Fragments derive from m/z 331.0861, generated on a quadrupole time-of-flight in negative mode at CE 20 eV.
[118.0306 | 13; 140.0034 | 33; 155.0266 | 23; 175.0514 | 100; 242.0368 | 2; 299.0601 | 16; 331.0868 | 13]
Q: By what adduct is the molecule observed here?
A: [M-H]-
Q: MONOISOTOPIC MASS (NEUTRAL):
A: 332.0928
Q: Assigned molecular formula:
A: C17H17ClN2O3
Q: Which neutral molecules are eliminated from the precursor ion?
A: CH4O (methanol) to 299.0601
Q: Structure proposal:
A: c1cc(NC(=O)Cc2cc(Cl)ccc2OC)cc(C(=O)NC)c1
Q: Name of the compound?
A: 3-[2-(5-chloro-2-methoxyphenyl)acetamido]-N-methylbenzamide
